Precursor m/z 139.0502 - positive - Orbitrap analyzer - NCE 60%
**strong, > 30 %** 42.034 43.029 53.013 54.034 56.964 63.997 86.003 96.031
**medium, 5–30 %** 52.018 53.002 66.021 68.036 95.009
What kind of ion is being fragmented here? [M+H-H2O]+. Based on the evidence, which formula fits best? C6H8N2O3. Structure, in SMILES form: COc1cc(C(=O)O)nn1C.
